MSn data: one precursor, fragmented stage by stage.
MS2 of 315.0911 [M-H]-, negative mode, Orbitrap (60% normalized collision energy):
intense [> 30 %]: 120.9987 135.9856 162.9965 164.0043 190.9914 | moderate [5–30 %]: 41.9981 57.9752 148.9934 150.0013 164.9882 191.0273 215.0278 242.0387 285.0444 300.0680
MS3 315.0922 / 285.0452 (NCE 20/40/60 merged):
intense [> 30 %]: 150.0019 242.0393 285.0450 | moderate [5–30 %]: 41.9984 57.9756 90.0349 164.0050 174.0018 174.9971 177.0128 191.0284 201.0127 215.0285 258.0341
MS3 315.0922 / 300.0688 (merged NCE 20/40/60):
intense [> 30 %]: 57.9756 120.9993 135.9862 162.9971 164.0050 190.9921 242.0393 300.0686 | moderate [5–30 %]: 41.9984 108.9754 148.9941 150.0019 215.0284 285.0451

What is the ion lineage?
C15H15N4O2S-, minus C2H6 gives C13H9N4O2S-
C15H15N4O2S-, minus CH3 gives C14H12N4O2S-
FORMULA: C15H16N4O2S
SMILES: CCn1nc(C)cc1C(=O)Nc1nc2ccc(OC)cc2s1
